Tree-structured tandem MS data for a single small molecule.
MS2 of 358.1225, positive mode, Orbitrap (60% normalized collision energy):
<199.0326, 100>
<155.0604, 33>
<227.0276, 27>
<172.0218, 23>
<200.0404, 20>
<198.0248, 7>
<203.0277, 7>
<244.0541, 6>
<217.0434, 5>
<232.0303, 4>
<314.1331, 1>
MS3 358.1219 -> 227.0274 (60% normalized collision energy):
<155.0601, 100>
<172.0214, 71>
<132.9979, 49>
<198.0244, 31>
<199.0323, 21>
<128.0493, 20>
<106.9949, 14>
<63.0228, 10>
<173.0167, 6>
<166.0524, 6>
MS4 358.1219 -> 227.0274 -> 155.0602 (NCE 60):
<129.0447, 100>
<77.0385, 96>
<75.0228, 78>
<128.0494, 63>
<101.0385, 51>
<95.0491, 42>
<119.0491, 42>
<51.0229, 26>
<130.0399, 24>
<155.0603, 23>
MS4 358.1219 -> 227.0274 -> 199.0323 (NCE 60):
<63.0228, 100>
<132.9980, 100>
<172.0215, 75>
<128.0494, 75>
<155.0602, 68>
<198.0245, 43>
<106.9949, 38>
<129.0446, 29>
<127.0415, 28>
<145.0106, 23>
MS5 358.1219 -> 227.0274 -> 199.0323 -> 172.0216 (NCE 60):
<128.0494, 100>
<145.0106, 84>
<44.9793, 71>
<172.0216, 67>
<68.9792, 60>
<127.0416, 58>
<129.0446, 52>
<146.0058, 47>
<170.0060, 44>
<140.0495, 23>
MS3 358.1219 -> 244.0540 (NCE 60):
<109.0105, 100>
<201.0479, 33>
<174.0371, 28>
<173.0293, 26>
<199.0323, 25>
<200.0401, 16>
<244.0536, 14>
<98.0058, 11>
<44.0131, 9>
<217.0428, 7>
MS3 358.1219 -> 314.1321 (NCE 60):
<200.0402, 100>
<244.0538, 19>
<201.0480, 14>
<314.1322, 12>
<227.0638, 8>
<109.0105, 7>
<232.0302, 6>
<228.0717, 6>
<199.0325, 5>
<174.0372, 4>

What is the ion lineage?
C18H20N3O3S+ -(C6H13NO2)-> C12H7N2OS+ -(CO)-> C11H7N2S+ -(CHN)-> C10H6NS+
C18H20N3O3S+ -(C6H10O2)-> C12H10N3OS+
C18H20N3O3S+ -(CO2)-> C17H20N3OS+
{"adduct": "[M+H]+", "formula": "C18H19N3O3S", "class": "Organic acids and derivatives > Carboxylic acids and derivatives > Amino acids, peptides, and analogues", "smiles": "CCC(C)C(NC(=O)c1ccc2nc(-n3cccc3)sc2c1)C(=O)O"}
